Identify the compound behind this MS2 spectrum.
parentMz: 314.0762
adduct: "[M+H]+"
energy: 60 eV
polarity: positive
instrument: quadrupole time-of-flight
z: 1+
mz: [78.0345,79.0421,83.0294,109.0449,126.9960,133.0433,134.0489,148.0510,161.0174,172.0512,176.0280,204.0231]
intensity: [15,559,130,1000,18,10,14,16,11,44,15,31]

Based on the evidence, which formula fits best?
C16H12FN3OS
Annotation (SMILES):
O=C(N=c1sccn1Cc1ccccc1F)c1cccnc1
